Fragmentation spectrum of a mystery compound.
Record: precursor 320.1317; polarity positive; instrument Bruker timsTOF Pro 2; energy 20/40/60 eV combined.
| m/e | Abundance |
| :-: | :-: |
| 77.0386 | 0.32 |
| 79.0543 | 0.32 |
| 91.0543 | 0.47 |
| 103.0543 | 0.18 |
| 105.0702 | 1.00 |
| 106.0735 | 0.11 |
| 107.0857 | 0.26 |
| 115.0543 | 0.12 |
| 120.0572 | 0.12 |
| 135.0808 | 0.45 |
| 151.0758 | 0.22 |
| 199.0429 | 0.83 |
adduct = [M+H]+
neutral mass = 319.1242
precursor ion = C17H22NO3S+
fragments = 199.0429 C9H11O3S+; 135.0808 C9H11O+; 105.0702 C8H9+; 91.0543 C7H7+; 79.0543 C6H7+
diagnostic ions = 91.0543 = benzyl/tropylium, 77.0386 = phenyl
formula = C17H21NO3S
rdbe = 8
groups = methoxy, sulfonamide, benzene ring
smiles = O=S(=O)(NCCc1ccccc1)c1ccc(OC)c(C)c1C
